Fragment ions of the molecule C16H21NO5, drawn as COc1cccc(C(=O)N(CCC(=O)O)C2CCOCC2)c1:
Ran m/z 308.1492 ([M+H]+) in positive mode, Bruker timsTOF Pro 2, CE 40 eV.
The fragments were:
mz_values: [77.0387,85.0644,92.0257,107.0495,135.0444,178.0869,184.0720,184.0746]
intensity_values: [21,3,6,44,100,3,4,4]
annotation: ["C6H5+","C5H9O+","C6H4O+","C7H7O+","C8H7O2+","C10H12NO2+","C9H12O4+","C12H10NO+"]
Collision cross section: 169.5
